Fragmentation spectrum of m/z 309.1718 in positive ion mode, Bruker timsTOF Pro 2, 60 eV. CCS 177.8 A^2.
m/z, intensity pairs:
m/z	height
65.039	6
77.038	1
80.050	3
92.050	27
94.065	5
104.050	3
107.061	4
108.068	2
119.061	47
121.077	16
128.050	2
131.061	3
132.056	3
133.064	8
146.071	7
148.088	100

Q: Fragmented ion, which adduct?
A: [M+H]+
Q: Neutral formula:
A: C18H20N4O
Q: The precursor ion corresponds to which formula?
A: C18H21N4O+
Q: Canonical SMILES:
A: O=C(CCN1CCc2cncnc2C1)N1CCc2ccccc21
